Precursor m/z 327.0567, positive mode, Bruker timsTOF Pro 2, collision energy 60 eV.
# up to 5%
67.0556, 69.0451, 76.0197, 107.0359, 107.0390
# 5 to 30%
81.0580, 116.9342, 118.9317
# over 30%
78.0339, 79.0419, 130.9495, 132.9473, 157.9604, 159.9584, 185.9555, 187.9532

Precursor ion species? [M+H]+. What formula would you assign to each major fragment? 185.9555 C6H5BrNO+, 157.9604 C5H5BrN+, 81.0580 C5H7N+, 79.0419 C5H5N+, 78.0339 C5H4N+. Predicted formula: C11H15BrN6O. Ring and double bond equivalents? 7. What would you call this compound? 4-bromo-1-methyl-N-[1-(1H-1,2,3,4-tetrazol-5-yl)butyl]-1H-pyrrole-2-carboxamide. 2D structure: CCCC(NC(=O)c1cc(Br)cn1C)c1nnn[nH]1.
